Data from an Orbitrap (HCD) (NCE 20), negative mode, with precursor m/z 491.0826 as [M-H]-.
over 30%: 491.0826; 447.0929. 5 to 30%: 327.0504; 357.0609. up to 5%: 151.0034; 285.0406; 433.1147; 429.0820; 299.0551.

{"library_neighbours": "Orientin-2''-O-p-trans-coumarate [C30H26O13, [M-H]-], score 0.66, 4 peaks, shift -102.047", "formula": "C22H20O13", "class": "Anthracenes", "smiles": "Cc1c(C(=O)O)c(O)cc2c1C(=O)c1c(O)c(C3OC(CO)C(O)C(O)C3O)c(O)c(O)c1C2=O", "name": "Carminic acid"}
